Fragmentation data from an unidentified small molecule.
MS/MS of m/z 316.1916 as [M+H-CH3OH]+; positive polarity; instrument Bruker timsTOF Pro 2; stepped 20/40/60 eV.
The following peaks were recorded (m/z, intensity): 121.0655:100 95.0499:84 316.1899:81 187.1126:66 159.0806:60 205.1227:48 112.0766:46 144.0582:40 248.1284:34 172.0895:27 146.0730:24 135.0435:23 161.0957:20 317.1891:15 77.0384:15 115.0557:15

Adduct [M+H-CH3OH]+ -> M = 316.1916 + 31.0189 = 347.2105 Da
For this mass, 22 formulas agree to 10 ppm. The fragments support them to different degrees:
C20H29NO4 +2.5 ppm, 98%
C14H30N5O3P +5.5 ppm, 84%
C13H26FN7O3 +7.0 ppm, 88%
Selected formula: C20H29NO4 (error +2.5 ppm, RDBE 7).
Here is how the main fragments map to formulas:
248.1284 C14H18NO3+, loss of C5H8
205.1227 C13H17O2+, loss of C6H9NO
187.1126 C13H15O+, loss of C6H11NO2
172.0895 C12H12O+, loss of C7H14NO2
159.0806 C11H11O+, loss of C8H15NO2
144.0582 C10H8O+, loss of C9H18NO2
121.0655 C8H9O+, loss of C11H17NO2
112.0766 C6H10NO+, loss of C13H16O2
95.0499 C6H7O+, loss of C13H19NO2
Substructure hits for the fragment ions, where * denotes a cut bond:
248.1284 *C(=O)NCC1(c2ccc(OC)cc2)CCOCC1
205.1227 *CC1(c2ccc(OC)cc2)CCOCC1
172.0895 *CC1(c2ccc(*)cc2)CCOCC1
159.0806 *c1ccc(C2(*)CCOCC2)cc1
Annotation: COc1ccc(C2(CNC(=O)CC3(OC)CCC3)CCOCC2)cc1, C20H29NO4
